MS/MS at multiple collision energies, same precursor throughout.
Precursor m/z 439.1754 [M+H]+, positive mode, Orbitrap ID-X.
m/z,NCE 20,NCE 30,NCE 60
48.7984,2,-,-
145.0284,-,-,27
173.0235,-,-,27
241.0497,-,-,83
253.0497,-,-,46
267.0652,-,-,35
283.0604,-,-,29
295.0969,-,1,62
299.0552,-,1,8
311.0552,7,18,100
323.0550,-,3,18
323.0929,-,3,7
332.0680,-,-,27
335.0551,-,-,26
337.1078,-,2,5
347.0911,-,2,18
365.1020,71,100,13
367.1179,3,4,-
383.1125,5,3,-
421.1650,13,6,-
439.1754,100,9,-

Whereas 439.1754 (C25H27O7+) is the most intense fragment under gentle conditions, 311.0552 (C17H11O6+) prevails under harsh ones.
Assign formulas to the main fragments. 421.1650 C25H25O6+; 365.1020 C21H17O6+; 347.0911 C21H15O5+; 335.0551 C19H11O6+; 332.0680 C20H12O5+; 323.0550 C18H11O6+; 311.0552 C17H11O6+; 295.0969 C18H15O4+
Top-ranked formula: C25H26O7
How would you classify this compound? Phenylpropanoids and polyketides > Flavonoids > Flavones
SMILES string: C=C(C)C(O)Cc1c(O)cc(O)c2c(=O)c(CC=C(C)C)c(-c3ccc(O)cc3O)oc12
